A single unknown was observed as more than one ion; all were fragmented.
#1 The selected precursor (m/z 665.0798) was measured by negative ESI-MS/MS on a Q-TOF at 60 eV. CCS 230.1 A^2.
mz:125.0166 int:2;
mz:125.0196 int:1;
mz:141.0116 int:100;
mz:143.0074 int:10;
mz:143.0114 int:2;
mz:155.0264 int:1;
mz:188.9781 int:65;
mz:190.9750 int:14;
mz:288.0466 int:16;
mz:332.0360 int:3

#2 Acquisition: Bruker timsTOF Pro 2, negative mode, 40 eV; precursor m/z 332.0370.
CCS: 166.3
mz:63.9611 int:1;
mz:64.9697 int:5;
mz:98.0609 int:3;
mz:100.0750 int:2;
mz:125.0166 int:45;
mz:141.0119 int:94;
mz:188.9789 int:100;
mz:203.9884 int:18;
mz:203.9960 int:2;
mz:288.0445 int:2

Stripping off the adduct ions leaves 333.0435 from 665.0798 as [2M-H]-; 333.0443 from 332.0370 as [M-H]-.
Composition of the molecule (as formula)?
C13H16ClNO5S
What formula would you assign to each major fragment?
from the [2M-H]- precursor, 332.0360 C13H15ClNO5S-, 288.0466 C12H15ClNO3S-, 188.9781 C7H6ClO2S-, 141.0116 C7H6ClO-
Annotated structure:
Cc1c(Cl)cc(S(=O)(=O)N2CCCC(O)C2)cc1C(=O)O
Name:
3-chloro-5-{[(3R)-3-hydroxypiperidin-1-yl]sulfonyl}-2-methylbenzoic acid
